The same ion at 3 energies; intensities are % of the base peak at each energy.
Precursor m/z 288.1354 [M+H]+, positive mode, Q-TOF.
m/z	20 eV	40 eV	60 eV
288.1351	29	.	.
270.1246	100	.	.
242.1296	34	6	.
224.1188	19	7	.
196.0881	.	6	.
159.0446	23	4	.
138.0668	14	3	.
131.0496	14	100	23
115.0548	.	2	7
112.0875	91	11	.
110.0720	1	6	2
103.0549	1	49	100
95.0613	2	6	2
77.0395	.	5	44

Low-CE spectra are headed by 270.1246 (C15H16N3O2+); high-CE spectra are headed by 103.0549 (C8H7+).
Q: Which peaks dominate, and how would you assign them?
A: 270.1246 C15H16N3O2+; 242.1296 C14H16N3O+; 224.1188 C14H14N3+; 159.0446 C10H7O2+; 138.0668 C6H8N3O+; 131.0496 C9H7O+; 112.0875 C5H10N3+; 103.0549 C8H7+
Q: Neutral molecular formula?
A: C15H17N3O3
Q: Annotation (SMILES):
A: CCn1cc(NC(=O)CCc2ccccc2C(=O)O)cn1
